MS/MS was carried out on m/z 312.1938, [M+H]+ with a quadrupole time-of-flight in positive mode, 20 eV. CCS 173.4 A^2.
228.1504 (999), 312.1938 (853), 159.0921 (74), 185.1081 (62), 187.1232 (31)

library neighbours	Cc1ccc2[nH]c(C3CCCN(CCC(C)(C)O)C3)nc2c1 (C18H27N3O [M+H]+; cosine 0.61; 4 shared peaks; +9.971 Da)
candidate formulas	C13H22FN7O (-1.5 ppm), C16H21N7 (+2.2 ppm), C10H26ClN7O2 (+9.2 ppm); 22 CHNOPSFCl formulas within 10 ppm
formula	C16H21N7
precursor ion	C16H22N7+
fragments	228.1504 C14H18N3+, 187.1232 C12H15N2+, 185.1081 C12H13N2+, 159.0921 C10H11N2+
smiles	Cc1ccc2[nH]c(C3CCCN(Cc4nnnn4C)C3)nc2c1
